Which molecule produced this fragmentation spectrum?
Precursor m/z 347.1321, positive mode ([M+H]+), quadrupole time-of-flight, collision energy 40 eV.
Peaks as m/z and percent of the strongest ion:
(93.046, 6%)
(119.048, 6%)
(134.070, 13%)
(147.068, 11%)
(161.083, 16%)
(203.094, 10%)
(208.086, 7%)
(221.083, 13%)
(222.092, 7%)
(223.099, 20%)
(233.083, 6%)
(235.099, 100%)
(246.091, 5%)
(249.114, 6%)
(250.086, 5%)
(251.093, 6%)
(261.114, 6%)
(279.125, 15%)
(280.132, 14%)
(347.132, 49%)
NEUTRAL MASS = 346.1241
FORMULA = C17H16F2N4O2
RDBE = 11
GROUPS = benzene ring; morpholine; pyrimidine
NAME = 2-[3-(difluoromethoxy)phenyl]-4-{7H-pyrrolo[2,3-d]pyrimidin-4-yl}morpholine
SMILES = FC(F)Oc1cccc(C2CN(c3ncnc4[nH]ccc34)CCO2)c1
